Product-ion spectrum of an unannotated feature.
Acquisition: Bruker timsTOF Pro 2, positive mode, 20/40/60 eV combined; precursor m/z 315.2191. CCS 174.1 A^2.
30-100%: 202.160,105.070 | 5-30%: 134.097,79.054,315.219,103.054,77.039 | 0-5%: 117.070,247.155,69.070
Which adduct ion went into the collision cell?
[M+H]+
What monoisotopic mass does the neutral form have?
314.2107
Precursor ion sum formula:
C18H27N4O+
Which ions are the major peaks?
202.160 C14H20N+, 134.097 C9H12N+, 105.070 C8H9+, 103.054 C8H7+, 79.054 C6H7+
Peak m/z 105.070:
C8H9+
Precursor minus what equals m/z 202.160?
C4H7N3O
Are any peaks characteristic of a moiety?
77.039 = phenyl
Neutral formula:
C18H26N4O
What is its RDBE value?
8
What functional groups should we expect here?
tertiary amine; aniline nitrogen; benzene ring
Suggested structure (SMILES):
CN(C)c1noc(CN(CCc2ccccc2)C2CCCC2)n1
